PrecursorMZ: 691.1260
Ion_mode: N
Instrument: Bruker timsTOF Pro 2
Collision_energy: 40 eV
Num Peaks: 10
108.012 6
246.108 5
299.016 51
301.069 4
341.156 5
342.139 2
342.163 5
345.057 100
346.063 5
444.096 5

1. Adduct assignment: [2M-H]-
2. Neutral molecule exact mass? 346.0657
3. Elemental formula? C13H18N2O5S2
4. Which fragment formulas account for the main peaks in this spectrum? 299.016 C11H11N2O4S2-
5. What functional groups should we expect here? ester; amide; sulfonamide; pyrrolidine; thiophene
6. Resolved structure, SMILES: O=C(c1sc(S(N)(=O)=O)cc1C)N1CCCC1C(=O)OCC
